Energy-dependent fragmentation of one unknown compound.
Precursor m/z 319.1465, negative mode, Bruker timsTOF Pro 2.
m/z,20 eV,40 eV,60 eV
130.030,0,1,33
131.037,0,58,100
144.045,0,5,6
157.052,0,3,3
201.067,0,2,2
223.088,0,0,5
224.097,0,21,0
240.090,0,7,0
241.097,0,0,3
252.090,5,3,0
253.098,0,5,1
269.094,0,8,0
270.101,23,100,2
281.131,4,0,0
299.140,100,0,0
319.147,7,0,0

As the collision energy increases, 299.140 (C17H19N2O3-) gives way to 131.037 (C8H5NO-) as the dominant ion.
{"adduct": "[M-H]-", "formula": "C17H21FN2O3", "smiles": "O(CC)c1ccc2cc(C(=O)N3CCCC(F)(CO)C3)[nH]c2c1", "name": "[1-(6-ethoxy-1H-indole-2-carbonyl)-3-fluoropiperidin-3-yl]methanol"}
